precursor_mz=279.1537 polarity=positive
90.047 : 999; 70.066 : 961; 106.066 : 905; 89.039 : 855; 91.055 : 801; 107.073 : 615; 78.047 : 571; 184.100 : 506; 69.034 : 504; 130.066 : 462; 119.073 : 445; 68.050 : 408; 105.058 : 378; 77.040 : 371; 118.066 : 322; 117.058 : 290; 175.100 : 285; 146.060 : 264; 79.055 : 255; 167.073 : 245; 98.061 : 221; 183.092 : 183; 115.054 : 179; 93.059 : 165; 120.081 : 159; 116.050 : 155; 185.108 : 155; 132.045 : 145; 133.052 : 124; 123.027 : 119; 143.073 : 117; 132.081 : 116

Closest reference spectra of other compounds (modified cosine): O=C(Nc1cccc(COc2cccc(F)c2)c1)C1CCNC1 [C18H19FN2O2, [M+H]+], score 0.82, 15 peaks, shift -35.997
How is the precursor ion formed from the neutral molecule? [M+H]+
Determine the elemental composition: C15H22N2OS
Assign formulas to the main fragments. 106.066 C7H8N+; 90.047 C7H6+; 70.066 C4H8N+
Lost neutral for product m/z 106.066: C8H15NOS
Which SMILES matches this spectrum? CC(C)SCc1cccc(NC(=O)C2CCNC2)c1
Instrument: Bruker timsTOF Pro 2
CE: 60 eV
